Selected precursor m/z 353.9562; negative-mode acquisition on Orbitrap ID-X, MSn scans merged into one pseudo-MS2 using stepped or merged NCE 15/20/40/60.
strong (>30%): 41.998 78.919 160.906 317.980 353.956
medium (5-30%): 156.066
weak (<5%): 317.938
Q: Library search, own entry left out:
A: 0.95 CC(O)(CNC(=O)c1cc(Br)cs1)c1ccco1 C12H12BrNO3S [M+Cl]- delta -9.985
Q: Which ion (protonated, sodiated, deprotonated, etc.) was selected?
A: [M+Cl]-
Q: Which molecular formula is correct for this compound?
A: C11H14BrNO3S
Q: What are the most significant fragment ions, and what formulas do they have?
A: 317.980 C11H13BrNO3S-, 160.906 C4H2BrS-, 156.066 C7H10NO3-, 78.919 Br-, 41.998 CNO-
Q: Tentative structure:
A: O=C(NCC1(O)CCOCC1)c1cc(Br)cs1
